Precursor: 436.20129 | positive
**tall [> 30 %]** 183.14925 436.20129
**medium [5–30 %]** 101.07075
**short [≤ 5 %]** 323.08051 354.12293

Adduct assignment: [M+H]+. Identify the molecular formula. C20H29N5O4S. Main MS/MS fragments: 354.12293 C14H20N5O4S+, 183.14925 C10H19N2O+, 101.07075 C4H9N2O+. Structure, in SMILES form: CN(CCNC(=O)c1nnc(-c2ccc(S(=O)(=O)N(C)C)cc2)o1)C1CCCCC1. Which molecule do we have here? N-{2-[CYCLOHEXYL(METHYL)AMINO]ETHYL}-5-[4-(DIMETHYLSULFAMOYL)PHENYL]-1,3,4-OXADIAZOLE-2-CARBOXAMIDE. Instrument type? Orbitrap ID-X. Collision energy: 20% (normalized).
